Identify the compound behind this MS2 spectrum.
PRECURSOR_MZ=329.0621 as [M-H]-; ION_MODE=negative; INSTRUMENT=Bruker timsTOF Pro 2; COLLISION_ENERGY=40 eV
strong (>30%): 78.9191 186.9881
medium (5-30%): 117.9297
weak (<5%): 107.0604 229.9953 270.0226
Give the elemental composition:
C12H19BrN4O2
Structure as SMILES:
CC(C)c1n[nH]c(C(=O)NC(C)(C)CC(N)=O)c1Br
